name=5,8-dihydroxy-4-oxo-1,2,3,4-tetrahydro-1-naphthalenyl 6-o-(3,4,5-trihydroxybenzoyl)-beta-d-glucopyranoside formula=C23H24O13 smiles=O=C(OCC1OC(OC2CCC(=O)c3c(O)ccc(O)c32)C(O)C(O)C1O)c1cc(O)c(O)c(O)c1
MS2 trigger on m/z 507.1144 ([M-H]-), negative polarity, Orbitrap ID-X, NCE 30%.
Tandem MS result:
<peak_mz>169.0139 175.0396 211.0241 271.0445 331.0651</peak_mz>
<y>0.03 0.03 0.05 1.00 0.08</y>
<ion>"C7H5O5-" "C10H7O3-" "C9H7O6-" "C11H11O8-" "C13H15O10-"</ion>
